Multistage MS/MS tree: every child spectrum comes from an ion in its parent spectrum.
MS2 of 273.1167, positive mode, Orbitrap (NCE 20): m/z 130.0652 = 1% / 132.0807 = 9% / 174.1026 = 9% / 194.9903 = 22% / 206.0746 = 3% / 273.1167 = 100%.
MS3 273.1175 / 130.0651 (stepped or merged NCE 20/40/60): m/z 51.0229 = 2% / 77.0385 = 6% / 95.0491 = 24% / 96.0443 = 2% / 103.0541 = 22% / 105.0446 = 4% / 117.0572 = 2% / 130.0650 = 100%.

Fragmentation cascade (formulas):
C14H17N4S+, minus C5H9N3S gives C9H8N+
Question: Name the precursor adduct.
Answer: [M+H]+
Question: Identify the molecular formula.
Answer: C14H16N4S
Question: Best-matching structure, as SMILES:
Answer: c1cncc(C2CCCN2c2nc(C3CC3)ns2)c1
